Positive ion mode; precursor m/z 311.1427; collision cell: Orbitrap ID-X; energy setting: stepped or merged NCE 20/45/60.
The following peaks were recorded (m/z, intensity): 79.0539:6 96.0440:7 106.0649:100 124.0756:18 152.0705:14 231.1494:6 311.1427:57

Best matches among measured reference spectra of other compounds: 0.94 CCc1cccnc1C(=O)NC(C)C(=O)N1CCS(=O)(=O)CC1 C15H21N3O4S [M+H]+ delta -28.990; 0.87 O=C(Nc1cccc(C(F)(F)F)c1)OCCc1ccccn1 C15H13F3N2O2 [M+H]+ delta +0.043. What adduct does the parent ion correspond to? [M+H]+. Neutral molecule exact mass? 310.1351. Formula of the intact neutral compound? C15H22N2O3S. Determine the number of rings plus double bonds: 6. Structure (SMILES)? CCc1cccnc1C(=O)N1CCCC(S(C)(=O)=O)CC1.
